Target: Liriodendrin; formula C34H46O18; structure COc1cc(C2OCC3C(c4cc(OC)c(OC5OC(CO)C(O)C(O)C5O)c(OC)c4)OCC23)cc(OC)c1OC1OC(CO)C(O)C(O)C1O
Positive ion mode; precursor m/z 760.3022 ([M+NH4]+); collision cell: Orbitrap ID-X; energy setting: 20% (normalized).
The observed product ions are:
dominant: 205.0860 235.0965 265.1071 | intermediate: 167.0703 217.0858 383.1488 401.1591 | minor: 180.0869 223.0967 247.0970 330.1098 371.1465
